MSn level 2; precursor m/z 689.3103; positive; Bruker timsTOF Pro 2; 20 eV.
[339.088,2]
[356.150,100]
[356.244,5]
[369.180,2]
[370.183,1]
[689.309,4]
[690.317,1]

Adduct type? [2M+Na]+
State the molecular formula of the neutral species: C16H20FN5O2
Which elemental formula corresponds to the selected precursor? C32H40F2N10NaO4+
Which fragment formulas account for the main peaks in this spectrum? 356.150 C16H20FN5NaO2+
